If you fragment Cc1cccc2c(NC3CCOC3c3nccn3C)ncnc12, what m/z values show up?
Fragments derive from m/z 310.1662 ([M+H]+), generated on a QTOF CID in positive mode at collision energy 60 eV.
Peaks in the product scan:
151.087; 29 <C8H11N2O+>
143.060; 31 <C9H7N2+>
133.076; 29 <C8H9N2+>
132.069; 8 <C8H8N2+>
123.092; 9 <C7H11N2+>
123.056; 7 <C6H7N2O+>
121.076; 16 <C7H9N2+>
119.060; 10 <C7H7N2+>
118.053; 12 <C7H6N2+>
116.050; 20 <C8H6N+>
109.076; 8 <C6H9N2+>
109.040; 100 <C5H5N2O+>
106.053; 10 <C6H6N2+>
95.061; 15 <C5H7N2+>
83.060; 86 <C4H7N2+>
81.045; 8 <C4H5N2+>
